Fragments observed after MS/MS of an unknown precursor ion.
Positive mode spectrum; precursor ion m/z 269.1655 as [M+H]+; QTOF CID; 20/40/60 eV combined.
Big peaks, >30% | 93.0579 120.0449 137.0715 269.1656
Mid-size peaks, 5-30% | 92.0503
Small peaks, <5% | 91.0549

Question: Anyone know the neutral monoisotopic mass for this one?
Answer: 268.1576
Question: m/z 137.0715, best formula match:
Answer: C7H9N2O+
Question: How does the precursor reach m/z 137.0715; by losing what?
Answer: C10H12
Question: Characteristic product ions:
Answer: 91.0549 = benzyl/tropylium
Question: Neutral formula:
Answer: C17H20N2O
Question: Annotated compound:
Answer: N-(2-methyl-1-phenylpropan-2-yl)-2-(pyridin-3-yl)acetamide
Question: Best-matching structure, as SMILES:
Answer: CC(C)(Cc1ccccc1)NC(=O)Cc1cccnc1
